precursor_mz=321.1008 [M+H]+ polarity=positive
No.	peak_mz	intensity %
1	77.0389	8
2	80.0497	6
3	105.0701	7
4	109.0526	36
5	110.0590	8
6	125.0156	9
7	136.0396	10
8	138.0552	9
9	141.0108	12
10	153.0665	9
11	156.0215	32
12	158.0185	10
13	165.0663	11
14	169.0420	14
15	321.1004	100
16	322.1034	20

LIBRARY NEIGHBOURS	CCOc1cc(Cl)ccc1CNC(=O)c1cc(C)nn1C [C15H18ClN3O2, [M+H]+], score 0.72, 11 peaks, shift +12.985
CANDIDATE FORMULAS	C16H17ClN2O3 (+2.4 ppm), C14H19ClF2N2S (+3.0 ppm), C12H23Cl2FO4 (-6.9 ppm), C12H21N2O4PS (-7.6 ppm), C9H13F5N4O3 (+8.6 ppm); 75 CHNOPSFCl formulas within 10 ppm
FORMULA	C16H17ClN2O3
FRAGMENTS	169.0420 C9H10ClO+, 165.0663 C8H9N2O2+, 156.0215 C7H7ClNO+, 153.0665 C7H9N2O2+, 141.0108 C7H6ClO+, 138.0552 C7H8NO2+, 136.0396 C7H6NO2+, 125.0156 C7H6Cl+
DIAGNOSTIC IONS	125.0156 = chlorobenzyl, 77.0389 = phenyl
SMILES	CCOc1cc(Cl)ccc1CNC(=O)c1ccc(=O)n(C)c1
INSTRUMENT	Bruker timsTOF Pro 2
COLLISION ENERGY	20/40/60 eV combined
CCS	184.2
